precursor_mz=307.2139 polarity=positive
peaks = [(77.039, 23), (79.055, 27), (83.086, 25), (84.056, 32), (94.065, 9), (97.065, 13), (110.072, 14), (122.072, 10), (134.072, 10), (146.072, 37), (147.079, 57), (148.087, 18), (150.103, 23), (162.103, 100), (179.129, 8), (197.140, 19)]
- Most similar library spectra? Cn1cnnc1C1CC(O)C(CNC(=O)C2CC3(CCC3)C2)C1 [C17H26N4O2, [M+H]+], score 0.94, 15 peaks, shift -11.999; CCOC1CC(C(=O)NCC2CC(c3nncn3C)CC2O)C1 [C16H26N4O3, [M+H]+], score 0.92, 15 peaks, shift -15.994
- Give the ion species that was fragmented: [M+H]+
- Molecule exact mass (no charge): 306.2056
- What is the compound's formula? C16H26N4O2
- Chemical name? N-{[(1R,2R,4S)-2-hydroxy-4-(4-methyl-4H-1,2,4-triazol-3-yl)cyclopentyl]methyl}cyclohexanecarboxamide
- SMILES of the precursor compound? C(NC(=O)C1CCCCC1)C1CC(c2nncn2C)CC1O
- Instrument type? Bruker timsTOF Pro 2
- CE: 60 eV
- Collision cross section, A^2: 176.0
